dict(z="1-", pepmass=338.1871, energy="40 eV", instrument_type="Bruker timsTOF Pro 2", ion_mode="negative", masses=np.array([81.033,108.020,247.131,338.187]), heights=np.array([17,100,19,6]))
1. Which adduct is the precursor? [M-H]-
2. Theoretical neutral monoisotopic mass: 339.1947
3. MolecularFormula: C20H25N3O2
4. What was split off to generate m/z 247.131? C7H7
5. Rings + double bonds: 10
6. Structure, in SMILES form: O=C(Nc1cnn(Cc2ccccc2)c1)C1CC2CC(O)CC(C2)C1
